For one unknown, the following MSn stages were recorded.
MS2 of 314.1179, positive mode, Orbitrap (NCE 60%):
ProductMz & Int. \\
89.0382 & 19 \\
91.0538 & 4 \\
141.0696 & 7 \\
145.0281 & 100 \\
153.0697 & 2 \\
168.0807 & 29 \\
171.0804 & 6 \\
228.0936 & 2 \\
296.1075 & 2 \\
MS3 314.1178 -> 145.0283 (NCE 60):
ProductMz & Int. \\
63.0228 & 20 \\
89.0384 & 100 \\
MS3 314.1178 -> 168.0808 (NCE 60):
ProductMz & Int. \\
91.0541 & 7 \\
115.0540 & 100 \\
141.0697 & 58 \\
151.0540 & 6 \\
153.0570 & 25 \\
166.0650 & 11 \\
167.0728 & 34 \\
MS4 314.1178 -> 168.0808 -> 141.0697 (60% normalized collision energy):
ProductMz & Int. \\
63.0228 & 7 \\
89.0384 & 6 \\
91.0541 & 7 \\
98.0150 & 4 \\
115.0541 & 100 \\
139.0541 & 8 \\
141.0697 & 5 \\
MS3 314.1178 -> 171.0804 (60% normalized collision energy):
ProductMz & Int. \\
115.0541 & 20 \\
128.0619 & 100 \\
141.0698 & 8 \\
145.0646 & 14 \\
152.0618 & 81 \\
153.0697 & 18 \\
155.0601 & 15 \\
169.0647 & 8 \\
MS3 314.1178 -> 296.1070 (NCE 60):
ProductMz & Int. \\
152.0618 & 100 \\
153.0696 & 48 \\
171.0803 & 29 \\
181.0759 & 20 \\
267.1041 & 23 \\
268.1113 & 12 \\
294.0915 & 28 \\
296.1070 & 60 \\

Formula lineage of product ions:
C21H16NO2+ -(C12H11N)-> C9H5O2+
C21H16NO2+ -(C9H6O2)-> C12H10N+ -(CHN)-> C11H9+
C21H16NO2+ -(H2O)-> C21H14NO+
- The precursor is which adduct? [M+H]+
- Molecular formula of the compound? C21H15NO2
- Elucidated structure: c1(NC(=O)c2cc3ccccc3o2)ccc2c3c(cccc13)CC2
